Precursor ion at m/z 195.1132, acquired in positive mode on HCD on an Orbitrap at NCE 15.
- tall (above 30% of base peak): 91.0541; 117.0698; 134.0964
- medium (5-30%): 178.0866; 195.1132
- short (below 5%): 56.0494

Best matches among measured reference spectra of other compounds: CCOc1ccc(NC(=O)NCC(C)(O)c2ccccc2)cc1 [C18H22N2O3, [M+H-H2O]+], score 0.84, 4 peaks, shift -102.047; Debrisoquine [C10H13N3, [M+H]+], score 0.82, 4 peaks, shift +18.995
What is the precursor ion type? [M+H]+
Which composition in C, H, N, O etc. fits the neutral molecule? C10H14N2O2
Best-matching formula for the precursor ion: C10H15N2O2+
Give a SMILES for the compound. O=C(N)OCC(N)Cc1ccccc1
Identify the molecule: Solriamfetol
